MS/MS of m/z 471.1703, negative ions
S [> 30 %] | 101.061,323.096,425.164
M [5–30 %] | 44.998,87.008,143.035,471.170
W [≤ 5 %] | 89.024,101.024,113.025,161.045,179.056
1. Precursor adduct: [M+HCOO]-
2. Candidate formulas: C17H33Cl2N4O2P (+0.7 ppm), C22H29ClF2N2S (+3.0 ppm), C17H30O12 (-3.8 ppm); 85 CHNOPSFCl formulas within 5 ppm
3. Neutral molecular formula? C17H30O12
4. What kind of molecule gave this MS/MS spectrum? Acyltrehaloses
5. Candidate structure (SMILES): CCC(C)C(=O)OC1C(OC2OC(CO)C(O)C(O)C2O)OC(CO)C(O)C1O
6. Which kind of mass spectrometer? Orbitrap ID-X
7. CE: 20% (normalized)
